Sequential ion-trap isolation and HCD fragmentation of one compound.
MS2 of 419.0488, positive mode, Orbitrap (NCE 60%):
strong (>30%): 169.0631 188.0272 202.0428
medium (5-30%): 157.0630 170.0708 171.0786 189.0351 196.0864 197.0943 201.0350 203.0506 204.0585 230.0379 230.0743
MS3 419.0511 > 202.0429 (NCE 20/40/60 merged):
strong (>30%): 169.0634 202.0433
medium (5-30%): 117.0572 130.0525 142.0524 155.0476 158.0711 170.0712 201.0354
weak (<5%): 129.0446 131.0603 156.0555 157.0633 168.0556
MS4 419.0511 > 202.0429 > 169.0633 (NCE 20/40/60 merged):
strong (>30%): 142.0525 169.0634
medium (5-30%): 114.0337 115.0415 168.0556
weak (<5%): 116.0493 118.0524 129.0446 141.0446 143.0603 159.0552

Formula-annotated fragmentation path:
C19H17Cl2N4OS+ -(C9H9Cl2NO)-> C10H8N3S+ -(HS)-> C10H7N3+
1. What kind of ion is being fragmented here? [M+H]+
2. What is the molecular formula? C19H16Cl2N4OS
3. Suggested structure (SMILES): N#Cc1cc2c(nc1SCC(=O)Nc1cc(Cl)ccc1Cl)C1CCN2CC1
